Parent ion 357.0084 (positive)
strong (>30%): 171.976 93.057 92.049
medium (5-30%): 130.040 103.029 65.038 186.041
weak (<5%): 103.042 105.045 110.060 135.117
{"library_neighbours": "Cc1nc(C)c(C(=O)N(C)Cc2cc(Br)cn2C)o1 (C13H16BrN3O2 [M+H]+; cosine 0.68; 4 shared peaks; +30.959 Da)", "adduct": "[M+H]+", "formula": "C14H9BrN6O", "class": "Benzenoids > Benzene and substituted derivatives > N-phenylureas", "smiles": "N#Cc1ccc(NC(=O)Nc2ccccc2Br)c2n[nH]nc12", "instrument": "Orbitrap ID-X", "collision_energy": "60% (normalized)"}
